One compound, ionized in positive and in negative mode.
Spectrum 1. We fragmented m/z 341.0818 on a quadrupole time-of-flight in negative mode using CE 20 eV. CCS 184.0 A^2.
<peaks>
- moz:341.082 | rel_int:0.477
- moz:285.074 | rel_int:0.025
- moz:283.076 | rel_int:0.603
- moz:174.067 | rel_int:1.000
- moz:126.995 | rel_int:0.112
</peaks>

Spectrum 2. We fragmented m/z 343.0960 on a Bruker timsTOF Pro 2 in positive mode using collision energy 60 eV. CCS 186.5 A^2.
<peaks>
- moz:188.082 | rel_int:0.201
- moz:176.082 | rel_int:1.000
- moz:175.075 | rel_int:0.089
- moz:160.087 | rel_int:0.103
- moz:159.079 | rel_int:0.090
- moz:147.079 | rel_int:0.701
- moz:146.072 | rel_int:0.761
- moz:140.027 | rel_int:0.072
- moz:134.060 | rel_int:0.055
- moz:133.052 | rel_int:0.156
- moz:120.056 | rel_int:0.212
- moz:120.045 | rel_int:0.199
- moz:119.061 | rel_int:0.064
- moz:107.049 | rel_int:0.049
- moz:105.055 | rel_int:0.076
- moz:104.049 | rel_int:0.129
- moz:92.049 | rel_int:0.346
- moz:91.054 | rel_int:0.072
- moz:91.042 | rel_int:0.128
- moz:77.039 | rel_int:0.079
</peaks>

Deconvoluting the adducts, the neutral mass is 342.0891 from 341.0818 as [M-H]-; 342.0887 from 343.0960 as [M+H]+.
Neutral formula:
C17H15ClN4O2
Annotate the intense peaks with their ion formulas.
from the [M-H]- precursor, 283.076 C15H12ClN4-, 174.067 C9H8N3O-
Report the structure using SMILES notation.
Cn1ncnc1-c1ccc(OCC(=O)Nc2cccc(Cl)c2)cc1
Proposed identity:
N-(3-chlorophenyl)-2-[4-(1-methyl-1H-1,2,4-triazol-5-yl)phenoxy]acetamide
